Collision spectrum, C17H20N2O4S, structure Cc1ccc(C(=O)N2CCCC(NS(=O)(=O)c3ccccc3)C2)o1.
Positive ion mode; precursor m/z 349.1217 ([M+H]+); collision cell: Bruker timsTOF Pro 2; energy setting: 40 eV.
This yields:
77.040 , 0.05 (C6H5+) / 109.029 , 1.00 (C6H5O2+) / 141.001 , 0.03 (C6H5O2S+) / 192.102 , 0.07 (C11H14NO2+)
